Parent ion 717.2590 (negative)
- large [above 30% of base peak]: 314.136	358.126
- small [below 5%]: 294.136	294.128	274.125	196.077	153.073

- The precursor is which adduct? [2M-H]-
- What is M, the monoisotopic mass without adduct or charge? 359.1333
- Which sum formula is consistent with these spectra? C20H19F2NO3
- Assign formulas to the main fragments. 358.126 C20H18F2NO3-, 314.136 C19H18F2NO-
- Predicted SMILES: CC1(C)C(CNC(=O)c2ccccc2-c2ccccc2C(=O)O)C1(F)F
- Which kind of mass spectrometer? Bruker timsTOF Pro 2
- Energy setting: 40 eV
- Collision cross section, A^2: 251.6
